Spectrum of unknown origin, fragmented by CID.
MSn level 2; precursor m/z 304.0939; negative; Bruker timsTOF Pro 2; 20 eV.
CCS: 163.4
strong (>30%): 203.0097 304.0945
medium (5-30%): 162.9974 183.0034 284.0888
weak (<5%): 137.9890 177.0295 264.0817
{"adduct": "[M-H]-", "neutral_mass": "305.1010", "precursor_ion": "C12H16F2N3O2S-", "fragments": "284.0888 C12H15FN3O2S-; 203.0097 C7H5F2N2OS-; 183.0034 C7H4FN2OS-; 162.9974 C7H3N2OS-; 137.9890 C5H2N2OS-", "neutral_losses": "FH (hydrogen fluoride) to 284.0888", "formula": "C12H17F2N3O2S", "rdbe": "5", "groups": "amide; alcohol; piperidine; thiazole", "smiles": "O=C(Cc1csc(NCC(F)F)n1)N1CCCC(O)C1"}
